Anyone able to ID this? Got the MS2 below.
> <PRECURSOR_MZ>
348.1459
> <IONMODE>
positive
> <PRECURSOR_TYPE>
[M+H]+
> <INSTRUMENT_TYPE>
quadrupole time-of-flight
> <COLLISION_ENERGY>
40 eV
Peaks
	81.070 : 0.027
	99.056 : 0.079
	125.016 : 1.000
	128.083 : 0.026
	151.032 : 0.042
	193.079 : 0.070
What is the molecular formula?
C18H22ClN3O2
Annotated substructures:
amide, benzene ring, aryl chloride
Top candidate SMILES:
CCc1nnc(CNC(=O)C2(c3ccc(Cl)cc3)CCCCC2)o1
